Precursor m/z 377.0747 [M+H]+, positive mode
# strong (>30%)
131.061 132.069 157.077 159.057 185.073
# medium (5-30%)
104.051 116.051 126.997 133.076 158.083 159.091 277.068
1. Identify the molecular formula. C16H16N4O3S2
2. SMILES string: Cc1nc2cc(C(=O)Nc3nccs3)ccc2n1C1CCS(=O)(=O)C1
3. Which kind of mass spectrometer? Bruker timsTOF Pro 2
4. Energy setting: 60 eV
5. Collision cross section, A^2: 193.3
